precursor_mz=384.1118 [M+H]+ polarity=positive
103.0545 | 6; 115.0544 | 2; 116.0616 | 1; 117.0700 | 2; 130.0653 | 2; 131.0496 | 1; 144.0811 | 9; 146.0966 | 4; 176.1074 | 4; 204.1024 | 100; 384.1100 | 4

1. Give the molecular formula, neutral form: C20H18ClN3O3
2. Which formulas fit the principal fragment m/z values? 204.1024 C12H14NO2+; 176.1074 C11H14NO+; 146.0966 C10H12N+; 144.0811 C10H10N+; 103.0545 C8H7+
3. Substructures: ester, methoxy, tertiary amine, benzene ring, aryl chloride
4. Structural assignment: COC(=O)C1CN(Cc2nnc(-c3ccc(Cl)cc3)o2)Cc2ccccc21
5. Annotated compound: methyl 2-{[5-(4-chlorophenyl)-1,3,4-oxadiazol-2-yl]methyl}-1,2,3,4-tetrahydroisoquinoline-4-carboxylate
6. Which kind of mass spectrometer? Bruker timsTOF Pro 2
7. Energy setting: stepped 20/40/60 eV
8. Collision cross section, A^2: 194.2
